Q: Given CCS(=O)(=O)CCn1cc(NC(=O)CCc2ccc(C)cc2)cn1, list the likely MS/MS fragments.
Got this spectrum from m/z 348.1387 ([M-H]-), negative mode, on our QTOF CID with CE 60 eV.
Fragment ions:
108.020/100 82.041/36 117.071/18 228.115/10 109.028/9 81.033/8 183.096/4 117.075/4 130.067/3 83.026/3 124.050/3 63.965/3 183.092/3 183.089/3 123.042/3 145.063/3
Collision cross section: 190.0
